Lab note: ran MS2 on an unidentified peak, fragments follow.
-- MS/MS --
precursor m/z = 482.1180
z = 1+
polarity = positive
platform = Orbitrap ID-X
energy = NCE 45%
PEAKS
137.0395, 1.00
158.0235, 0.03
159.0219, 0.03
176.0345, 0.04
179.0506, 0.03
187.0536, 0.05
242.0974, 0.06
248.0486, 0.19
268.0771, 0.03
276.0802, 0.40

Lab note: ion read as [M+H]+, so M = 482.1180 - 1.0073 = 481.1107 Da.
The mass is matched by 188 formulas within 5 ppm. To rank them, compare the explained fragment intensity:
C24H20FN3O5S -0.1 ppm, 100%
C17H28N3O7PS2 +0.2 ppm, 100%
C16H16FN9O8 +0.3 ppm, 100%
C22H22F3N3O2S2 +0.4 ppm, 100%
C22H14F3N7O3 -0.6 ppm, 100%
Spectrum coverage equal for C24H20FN3O5S and C16H16FN9O8. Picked C24H20FN3O5S, -0.1 ppm, RDBE 16.
Reading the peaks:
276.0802 C13H14N3O2S+, loss of C11H7FO3
248.0486 C11H10N3O2S+, loss of C13H11FO3
242.0974 C15H13FNO+, loss of C9H8N2O4S
187.0536 C7H11N2O2S+, loss of C17H10FNO3
137.0395 C8H6FO+, loss of C16H15N3O4S
Fragment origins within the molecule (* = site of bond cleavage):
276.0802 *C(c1cccnc1)N(*)c1nc(C)c(C(=O)OCC)s1
242.0974 *C(=C(O)c1ccc(C)c(F)c1)C(*)c1cccnc1
187.0536 *N(*)c1nc(C)c(C(=O)OCC)s1
What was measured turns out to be CCOC(=O)c1sc(N2C(=O)C(=O)C(=C(O)c3ccc(C)c(F)c3)C2c2cccnc2)nc1C, i.e. C24H20FN3O5S.
Remember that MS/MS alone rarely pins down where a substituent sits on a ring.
